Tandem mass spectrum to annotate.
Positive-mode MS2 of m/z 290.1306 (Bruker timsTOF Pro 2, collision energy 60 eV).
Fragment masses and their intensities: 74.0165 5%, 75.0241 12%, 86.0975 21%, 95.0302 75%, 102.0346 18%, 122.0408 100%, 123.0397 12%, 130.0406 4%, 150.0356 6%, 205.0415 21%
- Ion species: [M+H]+
- Predicted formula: C15H16FN3O2
- Suggested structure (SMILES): O=C(c1nn(-c2ccccc2F)cc1O)N1CCCCC1
- Library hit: 1-(2-fluorophenyl)-3-(piperidine-1-carbonyl)-1H-pyrazol-4-ol
